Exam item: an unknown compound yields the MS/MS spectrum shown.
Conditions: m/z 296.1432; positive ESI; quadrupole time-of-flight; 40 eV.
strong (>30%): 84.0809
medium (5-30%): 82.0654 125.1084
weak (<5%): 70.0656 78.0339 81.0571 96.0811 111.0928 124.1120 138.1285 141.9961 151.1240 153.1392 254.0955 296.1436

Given [M+H]+, one obtains M = 296.1432 - 1.0073 = 295.1359 Da.
Elemental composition C14H21N3O2S (+1.6 ppm, RDBE 6), picked from 24 formulas within 10 ppm.
Observed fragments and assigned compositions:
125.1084 C7H13N2+, loss of C7H9NO2S
124.1120 C8H14N+, loss of C6H8N2O2S
96.0811 C6H10N+, loss of C8H12N2O2S
84.0809 C5H10N+, loss of C9H12N2O2S
82.0654 C5H8N+, loss of C9H14N2O2S
ID: CCC1CN2CCCC2CN1S(=O)(=O)c1cccnc1  FORMULA: C14H21N3O2S
